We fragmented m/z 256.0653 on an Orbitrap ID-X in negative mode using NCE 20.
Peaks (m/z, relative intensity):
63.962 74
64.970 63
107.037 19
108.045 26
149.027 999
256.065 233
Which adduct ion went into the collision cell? [M-H]-. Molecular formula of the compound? C11H15NO4S. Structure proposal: O=S(=O)(CC1CCCO1)Nc1ccccc1O.
